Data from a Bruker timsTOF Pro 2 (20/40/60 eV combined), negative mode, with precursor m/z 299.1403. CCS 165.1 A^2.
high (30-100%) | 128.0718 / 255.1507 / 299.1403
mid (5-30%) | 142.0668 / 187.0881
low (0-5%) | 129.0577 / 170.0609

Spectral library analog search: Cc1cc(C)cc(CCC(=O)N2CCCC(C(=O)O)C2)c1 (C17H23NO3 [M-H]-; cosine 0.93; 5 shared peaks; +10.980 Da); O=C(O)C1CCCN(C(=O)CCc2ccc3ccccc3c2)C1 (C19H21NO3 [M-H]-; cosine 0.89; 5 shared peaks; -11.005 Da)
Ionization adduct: [M-H]-
Give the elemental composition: C17H20N2O3
Assign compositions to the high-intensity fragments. 255.1507 C16H19N2O-; 187.0881 C11H11N2O-; 170.0609 C11H8NO-; 142.0668 C10H8N-; 128.0718 C6H10NO2-
Proposed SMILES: CC1(C(=O)O)CCN(C(=O)CCc2ccc3[nH]ccc3c2)C1
Common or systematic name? 1-[3-(1H-indol-5-yl)propanoyl]-3-methylpyrrolidine-3-carboxylic acid
